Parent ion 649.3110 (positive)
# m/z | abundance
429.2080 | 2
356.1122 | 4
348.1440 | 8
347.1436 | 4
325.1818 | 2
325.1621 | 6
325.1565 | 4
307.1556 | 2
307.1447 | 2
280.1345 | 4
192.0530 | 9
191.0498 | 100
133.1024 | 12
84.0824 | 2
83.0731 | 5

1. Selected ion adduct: [2M+H]+
2. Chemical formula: C16H24N2O3S
3. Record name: 2,3,5,6-tetramethyl-N-(2-oxoazepan-3-yl)benzene-1-sulfonamide
4. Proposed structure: Cc1cc(C)c(C)c(S(=O)(=O)NC2CCCCNC2=O)c1C
5. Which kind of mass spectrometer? Bruker timsTOF Pro 2
6. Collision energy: 40 eV
7. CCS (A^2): 250.7
